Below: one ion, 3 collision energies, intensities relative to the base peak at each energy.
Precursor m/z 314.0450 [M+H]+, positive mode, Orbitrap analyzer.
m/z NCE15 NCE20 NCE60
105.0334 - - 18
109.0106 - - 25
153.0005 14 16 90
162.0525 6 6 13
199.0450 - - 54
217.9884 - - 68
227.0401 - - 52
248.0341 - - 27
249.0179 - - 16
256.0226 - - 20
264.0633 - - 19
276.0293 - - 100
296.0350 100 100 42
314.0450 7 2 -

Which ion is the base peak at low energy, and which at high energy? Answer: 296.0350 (C14H9F3NOS+) and 276.0293 (C14H8F2NOS+), respectively.
Question: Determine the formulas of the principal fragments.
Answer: 296.0350 C14H9F3NOS+; 276.0293 C14H8F2NOS+; 256.0226 C14H7FNOS+; 249.0179 C13H7F2OS+; 248.0341 C13H8F2NS+; 227.0401 C13H9NOS+; 199.0450 C12H9NS+; 162.0525 C7H7F3N+
Question: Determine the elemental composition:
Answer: C14H10F3NO2S
Question: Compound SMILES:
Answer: Nc1cc(C(F)(F)F)ccc1Sc1ccccc1C(=O)O
Question: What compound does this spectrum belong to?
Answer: 2-{[2-amino-4-(trifluoromethyl)phenyl]sulfanyl}benzoic acid
